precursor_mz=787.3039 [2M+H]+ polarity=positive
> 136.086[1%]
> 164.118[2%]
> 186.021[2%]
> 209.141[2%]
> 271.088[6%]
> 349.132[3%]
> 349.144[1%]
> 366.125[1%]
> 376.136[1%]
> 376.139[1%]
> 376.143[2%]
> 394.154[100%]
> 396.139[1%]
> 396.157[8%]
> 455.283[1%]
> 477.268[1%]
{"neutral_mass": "393.1471", "formula": "C17H23N5O4S", "smiles": "CCOc1ccc(S(=O)(=O)NC2CCCN(c3ccnn3CC)C2=O)cn1", "instrument": "Bruker timsTOF Pro 2", "collision_energy": "20/40/60 eV combined", "ccs": "269.1"}
